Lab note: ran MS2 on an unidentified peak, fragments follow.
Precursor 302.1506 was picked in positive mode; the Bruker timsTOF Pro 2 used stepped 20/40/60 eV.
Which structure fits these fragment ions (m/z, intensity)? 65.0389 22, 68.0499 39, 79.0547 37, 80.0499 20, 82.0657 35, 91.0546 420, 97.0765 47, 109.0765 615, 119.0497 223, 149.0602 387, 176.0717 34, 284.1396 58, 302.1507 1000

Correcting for [M+H]+, the parent compound comes out at 302.1506 - 1.0073 = 301.1433 Da.
How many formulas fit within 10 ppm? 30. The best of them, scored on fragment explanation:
C9H19N9OS 0.0 ppm, 100%
C16H19N3O3 +2.3 ppm, 100%
C11H20ClN7O +5.1 ppm, 100%
Result: C16H19N3O3 (+2.3 ppm, RDBE 9). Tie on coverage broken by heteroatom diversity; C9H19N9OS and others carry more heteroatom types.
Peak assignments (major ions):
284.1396 C16H18N3O2+, loss of water (H2O)
149.0602 C9H9O2+, loss of C7H11N3O
119.0497 C8H7O+, loss of C8H13N3O2
109.0765 C6H9N2+, loss of C10H11NO3
91.0546 C7H7+, loss of C9H13N3O3; benzyl/tropylium
For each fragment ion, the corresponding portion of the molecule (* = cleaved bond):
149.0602 *CCc1ccc2c(c1)OCO2
109.0765 *Cn1nc(C)cc1C
Conclusion: N-[2-(1,3-dioxaindan-5-yl)ethyl]-2-(3,5-dimethyl-1H-pyrazol-1-yl)acetamide, C16H19N3O3, Cc1cc(C)n(CC(=O)NCCc2ccc3c(c2)OCO3)n1.
